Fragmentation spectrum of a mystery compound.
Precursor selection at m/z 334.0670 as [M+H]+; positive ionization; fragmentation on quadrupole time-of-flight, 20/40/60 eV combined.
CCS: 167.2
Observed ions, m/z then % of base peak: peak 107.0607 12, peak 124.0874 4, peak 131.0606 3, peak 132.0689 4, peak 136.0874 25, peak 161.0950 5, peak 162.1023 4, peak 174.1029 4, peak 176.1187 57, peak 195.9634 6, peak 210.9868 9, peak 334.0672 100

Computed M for [M+H]+: 334.0670 - 1.0073 = 333.0597
Elemental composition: C14H16BrN5, +2.4 ppm, RDBE 9.
Interpretation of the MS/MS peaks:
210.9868 C8H8BrN2+, loss of C6H9N3
195.9634 C7H5BrN2+, loss of C7H12N3
176.1187 C10H14N3+, loss of C4H3BrN2
136.0874 C7H10N3+, loss of C7H7BrN2
107.0607 C6H7N2+, loss of C8H10BrN3
The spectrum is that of 2-[2-(5-bromopyrimidin-2-yl)pyrrolidin-1-yl]-4,6-dimethylpyrimidine, C14H16BrN5, SMILES C1CC(c2ncc(Br)cn2)N(c2nc(C)cc(C)n2)C1.
